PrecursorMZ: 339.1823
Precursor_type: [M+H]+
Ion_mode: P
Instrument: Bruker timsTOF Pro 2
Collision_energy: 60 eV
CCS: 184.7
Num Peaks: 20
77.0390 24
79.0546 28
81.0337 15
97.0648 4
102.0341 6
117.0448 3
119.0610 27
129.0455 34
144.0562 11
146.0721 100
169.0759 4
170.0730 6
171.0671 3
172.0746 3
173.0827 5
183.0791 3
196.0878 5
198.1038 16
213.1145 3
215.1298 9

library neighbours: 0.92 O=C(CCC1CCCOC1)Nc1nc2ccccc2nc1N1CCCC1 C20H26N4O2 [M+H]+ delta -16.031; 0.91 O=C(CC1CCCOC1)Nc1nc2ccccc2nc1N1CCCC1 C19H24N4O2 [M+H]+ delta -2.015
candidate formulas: C19H22N4O2 (+2.2 ppm), C11H23F5N4O2 (+2.7 ppm), C16H26ClF3N2 (+4.0 ppm), C16H28F2O3S (+6.8 ppm), C16H32ClO3P (-8.1 ppm); 38 CHNOPSFCl formulas within 10 ppm
formula: C19H22N4O2
smiles: O=C(Nc1nc2ccccc2nc1N1CCCC1)C1CC2CCC1O2
